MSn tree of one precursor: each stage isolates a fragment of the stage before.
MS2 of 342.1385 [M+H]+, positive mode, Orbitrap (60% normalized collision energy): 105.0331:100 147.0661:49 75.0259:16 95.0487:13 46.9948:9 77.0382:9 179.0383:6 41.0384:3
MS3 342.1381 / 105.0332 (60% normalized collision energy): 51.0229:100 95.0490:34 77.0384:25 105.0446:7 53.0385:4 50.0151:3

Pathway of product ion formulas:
C17H20N5OS+, minus C10H15N5S gives C7H5O+
{"formula": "C17H19N5OS", "smiles": "n1c(SC(C)C)ccc2nnc(CCNC(=O)c3ccccc3)n12"}
